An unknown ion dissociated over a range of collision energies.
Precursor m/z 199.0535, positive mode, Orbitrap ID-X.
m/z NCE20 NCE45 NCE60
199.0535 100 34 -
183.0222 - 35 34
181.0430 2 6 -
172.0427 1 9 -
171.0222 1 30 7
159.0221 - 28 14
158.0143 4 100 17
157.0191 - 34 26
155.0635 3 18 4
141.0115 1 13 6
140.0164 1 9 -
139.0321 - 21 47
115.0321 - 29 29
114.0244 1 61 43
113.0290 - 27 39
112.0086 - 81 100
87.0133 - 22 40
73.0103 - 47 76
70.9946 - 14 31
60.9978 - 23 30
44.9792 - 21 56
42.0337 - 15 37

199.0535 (C8H11N2O2S+) is most intense at low collision energy but is overtaken by 112.0086 (C4H4N2S+) at high collision energy.
ADDUCT	[M+H]+
FORMULA	C8H10N2O2S
SMILES	Cc1nc(NC2CC2)sc1C(=O)O
NAME	2-(cyclopropylamino)-4-methyl-1,3-thiazole-5-carboxylic acid
